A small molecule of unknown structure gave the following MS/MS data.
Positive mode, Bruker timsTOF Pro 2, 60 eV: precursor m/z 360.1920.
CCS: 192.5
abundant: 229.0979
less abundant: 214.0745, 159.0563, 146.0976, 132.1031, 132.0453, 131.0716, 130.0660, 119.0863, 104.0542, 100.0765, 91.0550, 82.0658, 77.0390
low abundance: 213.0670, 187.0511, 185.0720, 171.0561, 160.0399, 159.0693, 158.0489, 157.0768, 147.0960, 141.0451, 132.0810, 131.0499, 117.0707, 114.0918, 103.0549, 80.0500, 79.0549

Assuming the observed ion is [M+H]+, M is 360.1920 - 1.0073 = 359.1847 Da.
Mass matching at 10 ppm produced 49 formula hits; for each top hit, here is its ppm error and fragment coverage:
C19H25N3O4 +0.6 ppm, 94%
C13H26N7O3P +3.5 ppm, 84%
C12H22FN9O3 +4.9 ppm, 89%
C18H28F2NO2P +6.0 ppm, 78%
C17H22FN7O -6.3 ppm, 86%
Of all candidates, C19H25N3O4 explains the product ions best (+0.6 ppm, RDBE 9).
Annotated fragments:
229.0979 C13H13N2O2+, loss of C6H13NO2
214.0745 C12H10N2O2+, loss of C7H16NO2
132.1031 C6H14NO2+, loss of C13H12N2O2
119.0863 C9H11+, loss of C10H15N3O4
100.0765 C5H10NO+, loss of C14H16N2O3
91.0550 C7H7+, loss of C12H19N3O4; benzyl/tropylium
82.0658 C5H8N+, loss of C14H18N2O4
Taken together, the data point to C(=O)(c1nn(-c2cccc(C(C)C)c2)cc1O)N1CC(OC)CC1CO (C19H25N3O4).
